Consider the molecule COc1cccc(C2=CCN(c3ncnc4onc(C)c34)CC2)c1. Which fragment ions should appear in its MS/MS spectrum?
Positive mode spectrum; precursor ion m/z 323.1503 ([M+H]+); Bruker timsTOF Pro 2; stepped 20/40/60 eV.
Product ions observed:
**above 30% of base peak** 163.063 [C7H7N4O+]	323.150 [C18H19N4O2+]
**5-30%** 82.030	107.025	109.040	128.063 [C10H8+]	136.051 [C6H6N3O+]	158.074	171.081 [C12H11O+]	173.097 [C12H13O+]	248.083 [C15H10N3O+]	249.090	292.109 [C17H14N3O2+]
**below 5%** 93.045
Collision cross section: 182.4
